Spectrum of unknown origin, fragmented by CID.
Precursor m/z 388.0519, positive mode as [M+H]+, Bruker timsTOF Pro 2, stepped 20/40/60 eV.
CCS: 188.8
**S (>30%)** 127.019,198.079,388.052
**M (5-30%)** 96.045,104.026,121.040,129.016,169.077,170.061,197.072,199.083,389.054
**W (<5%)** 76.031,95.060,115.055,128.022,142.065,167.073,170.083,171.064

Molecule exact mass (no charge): 387.0444. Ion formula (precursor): C18H15ClN3O3S+. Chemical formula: C18H14ClN3O3S. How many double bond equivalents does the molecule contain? 13. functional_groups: amide, aniline nitrogen, sulfonamide, benzene ring, pyridine, aryl chloride. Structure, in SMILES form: O=C(Nc1cccnc1)c1cccc(S(=O)(=O)Nc2cccc(Cl)c2)c1.
